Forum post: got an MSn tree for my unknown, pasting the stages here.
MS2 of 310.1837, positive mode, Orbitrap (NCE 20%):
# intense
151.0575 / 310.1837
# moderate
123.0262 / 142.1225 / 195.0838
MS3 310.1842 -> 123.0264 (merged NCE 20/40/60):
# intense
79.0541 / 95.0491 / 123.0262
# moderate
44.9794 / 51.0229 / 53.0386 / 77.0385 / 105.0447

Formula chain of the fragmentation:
C17H28NO2S+ -(C10H21NO2)-> C7H7S+
ADDUCT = [M+H]+
FORMULA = C17H27NO2S
SMILES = Cc1ccc(SCCOCCN2CC(C)OC(C)C2)cc1
